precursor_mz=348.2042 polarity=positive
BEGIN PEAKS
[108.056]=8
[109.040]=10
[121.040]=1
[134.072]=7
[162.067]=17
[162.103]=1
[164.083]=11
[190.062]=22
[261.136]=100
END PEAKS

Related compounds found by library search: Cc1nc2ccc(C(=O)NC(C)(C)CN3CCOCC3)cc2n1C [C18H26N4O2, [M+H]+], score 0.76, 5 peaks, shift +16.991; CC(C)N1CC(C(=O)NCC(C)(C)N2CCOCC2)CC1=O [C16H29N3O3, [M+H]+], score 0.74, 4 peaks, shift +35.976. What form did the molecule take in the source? [M+H]+. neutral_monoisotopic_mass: 347.1957. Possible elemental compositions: C17H25N5O3 (+3.4 ppm), C15H27F2N5S (+4.0 ppm), C17H28ClF2N3 (+8.5 ppm); 24 CHNOPSFCl formulas within 10 ppm. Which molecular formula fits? C17H25N5O3. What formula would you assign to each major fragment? 261.136 C13H17N4O2+; 190.062 C9H8N3O2+; 164.083 C8H10N3O+; 162.067 C8H8N3O+; 109.040 C5H5N2O+. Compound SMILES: CCN(C)C(=O)C(NC(=O)c1oc(-c2cnn(C)c2)nc1C)C(C)C. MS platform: Bruker timsTOF Pro 2. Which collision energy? 40 eV. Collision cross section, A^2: 193.9.
